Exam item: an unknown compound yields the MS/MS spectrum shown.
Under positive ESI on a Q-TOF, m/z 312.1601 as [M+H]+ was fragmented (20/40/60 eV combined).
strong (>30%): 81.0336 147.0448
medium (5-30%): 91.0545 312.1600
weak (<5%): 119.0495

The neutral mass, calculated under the [M+H]+ assumption, is 312.1601 - 1.0073 = 311.1528 Da.
Within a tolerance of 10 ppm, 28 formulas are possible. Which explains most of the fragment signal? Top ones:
C12H21N7OS 0.0 ppm, 100%
C16H22FNO4 -1.5 ppm, 100%
C19H21NO3 +2.2 ppm, 100%
C14H22ClN5O +4.9 ppm, 100%
Parsimony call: C19H21NO3 (+2.2 ppm, RDBE 10) beats C12H21N7OS, which covers the fragments equally but needs more heteroatom kinds.
Top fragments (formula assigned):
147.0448 C9H7O2+, loss of C10H15NO
119.0495 C8H7O+, loss of C11H15NO2
91.0545 C7H7+, loss of C12H15NO3; benzyl/tropylium
81.0336 C5H5O+, loss of C14H17NO2
Which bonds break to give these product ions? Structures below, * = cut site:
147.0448 *C(=O)c1ccc2c(c1)CCO2
119.0495 *c1ccc2c(c1)CCO2
81.0336 *Cc1ccco1
The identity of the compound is O=C(c1ccc2c(c1)CCO2)N(Cc1ccco1)C1CCCC1, formula C19H21NO3.
